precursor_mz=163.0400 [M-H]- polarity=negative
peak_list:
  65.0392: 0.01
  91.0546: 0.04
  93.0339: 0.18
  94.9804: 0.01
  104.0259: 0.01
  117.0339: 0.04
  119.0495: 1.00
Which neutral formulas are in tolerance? C9H8O3 (-0.4 ppm), C7H10F2S (+0.9 ppm), C4H9ClN4O (+4.8 ppm)
Assigned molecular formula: C9H8O3
Which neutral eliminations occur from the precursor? CH2O2 (formic acid (or H2O + CO)) to 117.0339
Assign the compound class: Cinnamic acids and derivatives / Hydroxycinnamic acids and derivatives
Which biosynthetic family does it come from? Shikimates and Phenylpropanoids > Phenylpropanoids (C6-C3)
Identified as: p-coumaric acid
Which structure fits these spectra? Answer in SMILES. O=C(O)C=Cc1ccc(O)cc1
Name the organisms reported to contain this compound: Olea europaea, Vitis vinifera, Malus pumila, Malus domestica and others
MS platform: Orbitrap ID-X
CE: 60% (normalized)
